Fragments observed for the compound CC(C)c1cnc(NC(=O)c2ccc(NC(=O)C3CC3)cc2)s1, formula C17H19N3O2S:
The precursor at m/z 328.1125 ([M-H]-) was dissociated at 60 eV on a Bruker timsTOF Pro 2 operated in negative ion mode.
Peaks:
- 70.996  2
- 92.051  31 C6H6N-
- 97.995  100 C3H2N2S-
- 107.062  3 C6H7N2-
- 115.030  5 C7H3N2-
- 116.038  14 C7H4N2-
- 117.046  70 C7H5N2-
- 118.031  6 C7H4NO-
- 125.019  84 C5H5N2S-
- 140.041  18 C6H8N2S-
- 141.051  3 C6H9N2S-
- 143.025  2 C8H3N2O-
- 150.002  2 C7H4NOS-
- 159.044  68 C10H7O2-
- 160.077  36 C10H10NO-
- 185.072  56 C11H9N2O-
- 186.031  18
- 228.078  57
